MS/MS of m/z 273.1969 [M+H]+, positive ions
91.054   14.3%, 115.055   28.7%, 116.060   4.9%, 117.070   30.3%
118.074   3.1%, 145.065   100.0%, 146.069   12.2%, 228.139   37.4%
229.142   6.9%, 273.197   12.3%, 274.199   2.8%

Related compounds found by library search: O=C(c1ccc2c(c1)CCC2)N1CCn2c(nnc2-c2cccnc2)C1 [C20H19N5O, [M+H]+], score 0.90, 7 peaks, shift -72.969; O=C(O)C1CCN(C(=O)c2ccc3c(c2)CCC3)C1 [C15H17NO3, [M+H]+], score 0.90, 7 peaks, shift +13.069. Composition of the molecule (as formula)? C17H24N2O. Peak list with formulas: 228.139 C15H18NO+, 145.065 C10H9O+, 117.070 C9H9+. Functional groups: amide; tertiary amine; benzene ring. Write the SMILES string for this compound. CN(C)C(CNC(=O)c1ccc2c(c1)CCC2)C1CC1. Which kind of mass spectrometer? Bruker timsTOF Pro 2. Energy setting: stepped 20/40/60 eV. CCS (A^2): 171.6.
